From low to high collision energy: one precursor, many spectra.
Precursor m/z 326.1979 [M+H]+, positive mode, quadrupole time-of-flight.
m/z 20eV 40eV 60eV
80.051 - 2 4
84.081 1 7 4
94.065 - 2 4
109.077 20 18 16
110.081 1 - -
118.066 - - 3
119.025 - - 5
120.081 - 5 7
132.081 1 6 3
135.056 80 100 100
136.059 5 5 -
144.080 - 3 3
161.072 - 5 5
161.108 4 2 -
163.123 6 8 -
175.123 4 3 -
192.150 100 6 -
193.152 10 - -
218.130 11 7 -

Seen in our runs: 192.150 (C11H18N3+) tops the low-energy scan, 135.056 (C7H7N2O+) tops the high-energy scan.
Top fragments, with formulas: 218.130 C12H16N3O+; 192.150 C11H18N3+; 135.056 C7H7N2O+; 109.077 C6H9N2+
Molecular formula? C18H23N5O
Enter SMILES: Cc1cc(NC(=O)NCC2CCN(C)C2c2cccnc2)ccn1
